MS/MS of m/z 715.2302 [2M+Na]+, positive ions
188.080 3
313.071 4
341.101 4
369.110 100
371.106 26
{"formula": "C17H19ClN4O2", "smiles": "C1(c2cn(CC(=O)N3CCOC(c4ccccc4Cl)C3)nn2)CC1", "instrument": "Bruker timsTOF Pro 2", "collision_energy": "20/40/60 eV combined", "ccs": "268.8"}
